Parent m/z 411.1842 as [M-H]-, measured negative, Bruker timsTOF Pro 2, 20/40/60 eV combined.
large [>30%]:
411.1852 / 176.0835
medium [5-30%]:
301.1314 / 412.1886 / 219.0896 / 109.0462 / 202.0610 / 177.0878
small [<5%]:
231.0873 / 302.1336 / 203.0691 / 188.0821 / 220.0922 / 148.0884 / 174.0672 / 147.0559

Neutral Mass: 412.1911
Fragments: 301.1314 C15H17N4O3-, 231.0873 C11H11N4O2-, 202.0610 C10H8N3O2-, 176.0835 C9H10N3O-, 109.0462 C7H6F-
Formula: C22H25FN4O3
Rdbe: 12
Groups: amide, alcohol, benzene ring, piperidine, pyrazole, pyrimidine, aryl fluoride
Smiles: Cc1nc2cc(=O)[nH]n2c(C)c1CC(=O)N1CCC(O)(Cc2ccc(F)cc2)CC1
